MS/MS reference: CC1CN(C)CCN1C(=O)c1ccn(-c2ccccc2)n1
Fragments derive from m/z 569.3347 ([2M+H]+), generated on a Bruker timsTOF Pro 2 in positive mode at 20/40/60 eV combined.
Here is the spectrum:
285.1717;100 C16H21N4O+
242.1297;7 C14H16N3O+
228.1131;9 C13H14N3O+
214.0975;10 C12H12N3O+
171.0562;50 C10H7N2O+
